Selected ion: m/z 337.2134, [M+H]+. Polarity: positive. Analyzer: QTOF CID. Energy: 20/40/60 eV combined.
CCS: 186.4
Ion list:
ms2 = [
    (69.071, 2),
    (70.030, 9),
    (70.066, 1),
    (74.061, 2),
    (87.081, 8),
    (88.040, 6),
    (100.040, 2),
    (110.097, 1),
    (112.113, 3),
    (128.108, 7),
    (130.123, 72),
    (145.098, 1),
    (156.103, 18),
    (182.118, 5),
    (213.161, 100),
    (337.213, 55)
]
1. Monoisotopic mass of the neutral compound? 336.2049
2. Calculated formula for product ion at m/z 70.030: C3H4NO+
3. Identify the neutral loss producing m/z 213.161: C7H8O2
4. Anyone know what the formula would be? C18H28N2O4
5. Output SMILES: CCC1(C)CN(C(=O)NCC(C)Oc2ccc(OC)cc2)CCO1
6. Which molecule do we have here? 2-ethyl-N-[2-(4-methoxyphenoxy)propyl]-2-methylmorpholine-4-carboxamide
